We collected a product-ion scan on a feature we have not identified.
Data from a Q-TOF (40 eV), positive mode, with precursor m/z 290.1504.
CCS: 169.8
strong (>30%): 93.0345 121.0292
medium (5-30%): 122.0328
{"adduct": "[M+H]+", "formula": "C15H19N3O3", "name": "N-cyclopropyl-4-(3-hydroxybenzoyl)piperazine-1-carboxamide", "smiles": "O=C(NC1CC1)N1CCN(C(=O)c2cccc(O)c2)CC1"}
